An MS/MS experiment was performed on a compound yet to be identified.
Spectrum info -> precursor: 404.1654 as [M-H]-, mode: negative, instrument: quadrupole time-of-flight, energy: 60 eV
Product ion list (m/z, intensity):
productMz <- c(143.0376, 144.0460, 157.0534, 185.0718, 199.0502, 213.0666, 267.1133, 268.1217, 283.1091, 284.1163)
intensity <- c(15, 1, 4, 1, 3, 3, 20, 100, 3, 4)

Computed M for [M-H]-: 404.1654 + 1.0073 = 405.1727
Of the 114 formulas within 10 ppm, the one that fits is C20H27N3O4S (+1.1 ppm, RDBE 9).
With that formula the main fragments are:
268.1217 C16H16N2O2-, loss of C4H10NO2S
267.1133 C16H15N2O2-, loss of C4H11NO2S
Assigned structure CCN(CC)S(=O)(=O)c1ccc2nc(O)cc(C(=O)N3CCCCCC3)c2c1; molecular formula C20H27N3O4S.
